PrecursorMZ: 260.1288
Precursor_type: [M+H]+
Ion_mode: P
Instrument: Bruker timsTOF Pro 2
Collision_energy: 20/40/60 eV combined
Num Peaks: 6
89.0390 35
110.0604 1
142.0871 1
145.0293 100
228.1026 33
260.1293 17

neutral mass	259.1208
candidate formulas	C6H19FN5O3P (+2.2 ppm), C15H17NO3 (+2.6 ppm), C10H18ClN5O (+5.9 ppm); 13 CHNOPSFCl formulas within 10 ppm
formula	C15H17NO3
groups	amide, methoxy, benzene ring, piperidine, furan
smiles	COC1CCCN(C(=O)c2cc3ccccc3o2)C1
